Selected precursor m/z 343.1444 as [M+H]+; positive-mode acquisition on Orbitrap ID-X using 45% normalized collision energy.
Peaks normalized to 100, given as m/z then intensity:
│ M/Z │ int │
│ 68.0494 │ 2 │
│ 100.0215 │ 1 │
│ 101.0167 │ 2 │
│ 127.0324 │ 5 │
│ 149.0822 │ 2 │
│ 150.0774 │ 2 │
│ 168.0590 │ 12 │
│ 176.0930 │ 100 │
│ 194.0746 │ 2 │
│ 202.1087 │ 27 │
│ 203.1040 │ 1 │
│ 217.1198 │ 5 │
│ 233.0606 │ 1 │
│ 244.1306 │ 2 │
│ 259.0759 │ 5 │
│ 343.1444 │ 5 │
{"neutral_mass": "342.1375", "precursor_ion": "C15H19N8S+", "formula": "C15H18N8S", "groups": "aniline nitrogen; piperazine; imidazole; pyrimidine", "smiles": "C1CN(c2nc(C3CC3)ns2)CCN1c1ncnc2c1ncn2C"}
